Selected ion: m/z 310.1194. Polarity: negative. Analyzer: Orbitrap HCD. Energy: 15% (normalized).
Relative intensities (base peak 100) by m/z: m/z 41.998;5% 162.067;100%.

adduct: [M-H]-
neutral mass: 311.1270
formula: C17H17N3O3
precursor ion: C17H16N3O3-
fragments: 162.067 C8H8N3O-; 41.998 CNO-
diagnostic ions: 41.998 = cyanate
smiles: O=C(NCC(C(=O)O)c1ccccc1)c1ccnc(C2CC2)n1
